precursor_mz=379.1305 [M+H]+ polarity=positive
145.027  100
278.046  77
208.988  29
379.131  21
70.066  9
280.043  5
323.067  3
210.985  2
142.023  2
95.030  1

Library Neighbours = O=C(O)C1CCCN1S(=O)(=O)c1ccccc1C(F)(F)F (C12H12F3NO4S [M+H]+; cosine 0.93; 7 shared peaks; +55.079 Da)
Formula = C16H21F3N2O3S
Rdbe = 6
Smiles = CCC(C)NC(=O)C1CCCN1S(=O)(=O)c1ccccc1C(F)(F)F
Instrument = Bruker timsTOF Pro 2
Collision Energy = 20/40/60 eV combined
Ccs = 175.8
